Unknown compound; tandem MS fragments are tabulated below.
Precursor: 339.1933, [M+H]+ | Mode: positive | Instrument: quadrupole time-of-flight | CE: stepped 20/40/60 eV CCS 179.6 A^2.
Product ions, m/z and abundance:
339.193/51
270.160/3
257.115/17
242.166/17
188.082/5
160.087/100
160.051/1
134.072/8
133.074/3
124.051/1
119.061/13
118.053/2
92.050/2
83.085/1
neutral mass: 338.1855
precursor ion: C18H23N6O+
fragments: 257.115 C12H13N6O+, 242.166 C15H20N3+, 160.087 C9H10N3+, 134.072 C7H8N3+, 119.061 C7H7N2+
formula: C18H22N6O
rdbe: 11
groups: amide, benzene ring, imidazole
smiles: N(C(=O)C(C)n1cncn1)c1nc2ccccc2n1C1CCCCC1
